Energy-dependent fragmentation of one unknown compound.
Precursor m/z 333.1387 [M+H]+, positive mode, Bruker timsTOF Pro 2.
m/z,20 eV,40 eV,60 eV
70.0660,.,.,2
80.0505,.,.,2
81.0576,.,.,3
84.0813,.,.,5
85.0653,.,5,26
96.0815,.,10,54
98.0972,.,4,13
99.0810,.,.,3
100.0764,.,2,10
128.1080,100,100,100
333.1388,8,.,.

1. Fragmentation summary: 128.1080 C7H14NO+; 100.0764 C5H10NO+; 98.0972 C6H12N+; 96.0815 C6H10N+; 85.0653 C5H9O+
2. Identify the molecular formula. C16H20N4O2S
3. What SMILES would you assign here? c1(C(=O)Nc2ccccc2)nnc(CN2CCCC(OC)C2)s1
